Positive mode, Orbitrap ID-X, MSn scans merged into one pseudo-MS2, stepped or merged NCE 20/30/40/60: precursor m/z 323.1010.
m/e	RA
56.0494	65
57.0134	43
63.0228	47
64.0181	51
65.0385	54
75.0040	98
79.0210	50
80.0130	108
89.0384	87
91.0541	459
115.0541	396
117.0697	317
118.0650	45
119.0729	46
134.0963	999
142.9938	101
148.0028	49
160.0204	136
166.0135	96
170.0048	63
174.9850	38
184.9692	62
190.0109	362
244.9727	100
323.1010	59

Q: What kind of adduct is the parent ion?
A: [M+H-H2O]+
Q: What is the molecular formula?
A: C16H15F3N2O3
Q: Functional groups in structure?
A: amide; alcohol; benzene ring; pyridine; trifluoromethyl
Q: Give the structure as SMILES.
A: CC(O)(CNC(=O)c1c[nH]c(=O)c(C(F)(F)F)c1)c1ccccc1
